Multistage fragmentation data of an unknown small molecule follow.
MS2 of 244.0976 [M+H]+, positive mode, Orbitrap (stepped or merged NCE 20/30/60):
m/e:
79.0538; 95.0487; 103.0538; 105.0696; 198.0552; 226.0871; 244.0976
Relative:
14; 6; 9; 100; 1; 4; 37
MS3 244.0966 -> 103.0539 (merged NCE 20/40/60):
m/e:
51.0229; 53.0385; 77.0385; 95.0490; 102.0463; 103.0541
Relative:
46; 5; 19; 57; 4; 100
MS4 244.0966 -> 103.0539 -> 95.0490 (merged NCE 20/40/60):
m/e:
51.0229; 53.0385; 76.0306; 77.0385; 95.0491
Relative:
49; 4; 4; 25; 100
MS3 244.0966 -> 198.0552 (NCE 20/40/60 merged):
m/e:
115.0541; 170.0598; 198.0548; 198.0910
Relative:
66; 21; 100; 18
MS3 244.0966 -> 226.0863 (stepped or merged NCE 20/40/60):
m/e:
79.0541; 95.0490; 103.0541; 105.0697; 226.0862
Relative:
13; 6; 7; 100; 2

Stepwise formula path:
C14H14NO3+ -(C6H7NO3)-> C8H7+
C14H14NO3+ -(C2H6O)-> C12H8NO2+
C14H14NO3+ -(H2O)-> C14H12NO2+
Which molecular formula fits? C14H13NO3. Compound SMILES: c1c(C)cccc1Cn1cccc(C(=O)O)c1=O.
